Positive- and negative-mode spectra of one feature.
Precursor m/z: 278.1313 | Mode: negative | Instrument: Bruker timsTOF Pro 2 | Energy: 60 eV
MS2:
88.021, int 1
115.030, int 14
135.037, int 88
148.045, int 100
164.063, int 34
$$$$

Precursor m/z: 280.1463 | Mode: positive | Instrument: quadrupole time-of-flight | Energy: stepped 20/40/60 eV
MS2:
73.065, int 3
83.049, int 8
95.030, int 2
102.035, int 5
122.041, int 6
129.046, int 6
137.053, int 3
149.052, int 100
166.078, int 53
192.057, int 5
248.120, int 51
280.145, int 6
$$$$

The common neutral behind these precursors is 279.1386 from 278.1313 as [M-H]-, 279.1390 from 280.1463 as [M+H]+.
Q: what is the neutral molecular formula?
C14H18FN3O2
Peak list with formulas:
from the [M-H]- precursor, 164.063 C8H7FN3-, 148.045 C8H5FN2-, 135.037 C7H4FN2-, 115.030 C7H3N2-
SMILES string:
CC(C)(CC(=O)NCc1nc2c(F)cccc2[nH]1)OC
